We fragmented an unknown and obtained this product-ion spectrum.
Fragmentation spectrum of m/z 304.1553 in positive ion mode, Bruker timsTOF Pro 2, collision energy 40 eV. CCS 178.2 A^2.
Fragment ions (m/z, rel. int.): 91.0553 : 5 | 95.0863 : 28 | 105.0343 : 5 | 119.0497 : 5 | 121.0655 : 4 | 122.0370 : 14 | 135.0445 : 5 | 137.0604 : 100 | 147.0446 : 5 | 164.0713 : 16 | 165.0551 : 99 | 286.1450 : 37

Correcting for [M+H]+, the parent compound comes out at 304.1553 - 1.0073 = 303.1480 Da.
23 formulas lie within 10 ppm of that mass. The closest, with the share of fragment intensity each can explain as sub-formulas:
C17H21NO4 +3.2 ppm, 98%
C11H22N5O3P +6.6 ppm, 98%
C10H18FN7O3 +8.3 ppm, 98%
Candidate C17H21NO4 preferred (+3.2 ppm, RDBE 8); candidates such as C11H22N5O3P achieve the same coverage only with more heteroatom kinds.
Annotated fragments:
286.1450 C17H20NO3+, loss of water (H2O)
165.0551 C9H9O3+, loss of C8H13NO
164.0713 C9H10NO2+, loss of C8H12O2
137.0604 C8H9O2+, loss of C9H13NO2
122.0370 C7H6O2+, loss of C10H16NO2
119.0497 C8H7O+, loss of C9H15NO3
95.0863 C7H11+, loss of C10H11NO4
Solution: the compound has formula C17H21NO4 and SMILES COc1cc(CNC(=O)C2CC3CCC2C3)ccc1C(=O)O.
A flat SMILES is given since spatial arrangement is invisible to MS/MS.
